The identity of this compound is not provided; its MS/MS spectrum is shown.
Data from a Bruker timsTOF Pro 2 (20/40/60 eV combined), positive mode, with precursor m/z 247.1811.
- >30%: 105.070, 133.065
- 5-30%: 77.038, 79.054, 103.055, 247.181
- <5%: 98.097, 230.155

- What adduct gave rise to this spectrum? [M+H]+
- Empirical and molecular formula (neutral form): C15H22N2O
- Molecular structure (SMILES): c1c(C)cc(C)cc1C(=O)N1CCC(CN)CC1
